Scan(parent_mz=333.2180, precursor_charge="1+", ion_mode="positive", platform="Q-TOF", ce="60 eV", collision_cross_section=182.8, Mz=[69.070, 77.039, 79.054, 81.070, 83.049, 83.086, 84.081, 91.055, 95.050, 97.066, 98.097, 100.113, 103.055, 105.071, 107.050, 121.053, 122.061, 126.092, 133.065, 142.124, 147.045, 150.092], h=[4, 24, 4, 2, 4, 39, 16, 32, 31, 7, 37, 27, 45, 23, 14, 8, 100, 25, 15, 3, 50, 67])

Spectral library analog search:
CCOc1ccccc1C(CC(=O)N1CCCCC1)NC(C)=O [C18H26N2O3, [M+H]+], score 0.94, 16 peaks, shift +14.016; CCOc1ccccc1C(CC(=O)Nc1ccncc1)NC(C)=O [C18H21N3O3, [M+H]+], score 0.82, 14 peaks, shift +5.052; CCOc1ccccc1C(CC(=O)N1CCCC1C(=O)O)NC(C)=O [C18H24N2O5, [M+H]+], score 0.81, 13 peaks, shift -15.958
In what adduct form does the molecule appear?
[M+H]+
Deduce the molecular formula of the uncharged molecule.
C19H28N2O3
Key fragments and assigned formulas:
150.092 C9H12NO+; 147.045 C9H7O2+; 122.061 C7H8NO+; 103.055 C8H7+; 98.097 C6H12N+; 95.050 C6H7O+; 91.055 C7H7+; 83.086 C6H11+
Telltale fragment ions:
91.055 = benzyl/tropylium, 77.039 = phenyl
Elucidated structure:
CCOc1ccccc1C(CC(=O)N1CCC(C)CC1)NC(C)=O
Chemical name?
N-[1-(2-ethoxyphenyl)-3-(4-methylpiperidin-1-yl)-3-oxopropyl]acetamide
